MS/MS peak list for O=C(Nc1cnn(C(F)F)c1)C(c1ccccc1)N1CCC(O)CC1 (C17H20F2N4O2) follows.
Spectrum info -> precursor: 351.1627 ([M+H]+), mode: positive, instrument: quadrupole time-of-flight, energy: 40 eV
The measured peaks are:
• [84.0811, 3] (C5H10N+)
• [91.0548, 8] (C7H7+)
• [102.0918, 6] (C5H12NO+)
• [132.0394, 2]
• [144.0376, 17] (C5H4F2N3+)
• [172.0971, 2]
• [182.0719, 2]
• [190.1235, 58]
• [222.0845, 100] (C11H10F2N3+)
• [250.0795, 5] (C12H10F2N3O+)
Ion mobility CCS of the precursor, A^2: 186.7
